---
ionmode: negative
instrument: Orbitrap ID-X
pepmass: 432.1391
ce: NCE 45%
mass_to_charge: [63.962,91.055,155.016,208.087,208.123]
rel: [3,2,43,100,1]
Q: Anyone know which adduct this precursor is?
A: [M-H]-
Q: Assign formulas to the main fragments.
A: 63.962 O2S-
Q: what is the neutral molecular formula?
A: C24H23N3O3S
Q: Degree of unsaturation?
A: 15
Q: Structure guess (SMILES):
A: Cc1ccc(S(=O)(=O)CCCC(=O)Nc2ccccc2-c2nc3ccccc3[nH]2)cc1
